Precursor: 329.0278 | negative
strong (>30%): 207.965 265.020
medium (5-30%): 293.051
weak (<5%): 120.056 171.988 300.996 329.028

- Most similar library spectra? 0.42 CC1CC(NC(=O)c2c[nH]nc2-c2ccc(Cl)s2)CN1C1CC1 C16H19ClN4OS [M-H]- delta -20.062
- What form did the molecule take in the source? [M-H]-
- Determine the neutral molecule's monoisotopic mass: 330.0354
- Formula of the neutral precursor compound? C12H12ClFN4O2S
- Can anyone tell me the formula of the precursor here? C12H11ClFN4O2S-
- What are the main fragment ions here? 293.051 C12H10FN4O2S-, 265.020 C10H6FN4O2S-, 207.965 C6H4ClFNO2S-
- Which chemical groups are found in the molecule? sulfonamide, benzene ring, aryl fluoride, aryl chloride
- Give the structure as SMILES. O=S(=O)(NC1(c2nnc[nH]2)CCC1)c1ccc(F)cc1Cl
- MS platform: Bruker timsTOF Pro 2
- CE: 20 eV
- CCS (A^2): 164.7
